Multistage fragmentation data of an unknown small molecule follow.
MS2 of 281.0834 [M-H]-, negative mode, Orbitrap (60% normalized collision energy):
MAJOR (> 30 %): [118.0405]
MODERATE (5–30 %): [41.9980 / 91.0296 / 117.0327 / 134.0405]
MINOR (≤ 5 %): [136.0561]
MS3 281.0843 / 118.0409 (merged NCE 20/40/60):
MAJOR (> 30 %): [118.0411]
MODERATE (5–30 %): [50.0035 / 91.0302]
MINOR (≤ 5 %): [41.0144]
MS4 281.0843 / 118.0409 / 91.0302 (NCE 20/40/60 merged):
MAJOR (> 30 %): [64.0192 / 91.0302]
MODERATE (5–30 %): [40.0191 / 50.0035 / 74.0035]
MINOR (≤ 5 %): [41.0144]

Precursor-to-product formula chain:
C15H10FN4O-, minus C9H6FNO gives C6H4N3-, minus CHN gives C5H3N2-
What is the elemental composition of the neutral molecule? C15H11FN4O. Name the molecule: 6-fluoro-1-{3H-imidazo[4,5-b]pyridine-7-carbonyl}-2,3-dihydro-1H-indole. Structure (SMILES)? c12cc(F)ccc1CCN2C(=O)c1ccnc2nc[nH]c12.
